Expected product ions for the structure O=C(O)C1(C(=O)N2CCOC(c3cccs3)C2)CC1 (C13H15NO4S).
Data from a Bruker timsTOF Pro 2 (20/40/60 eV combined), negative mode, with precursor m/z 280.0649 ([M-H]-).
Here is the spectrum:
```text
82.995|21 C4H3S-
85.029|92 C4H5O2-
97.011|8 C5H5S-
124.077|11 C7H10NO-
125.006|100 C6H5OS-
152.071|35 C8H10NO2-
180.025|8 C9H8O2S-
236.075|15 C12H14NO2S-
```
Collision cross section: 232.6
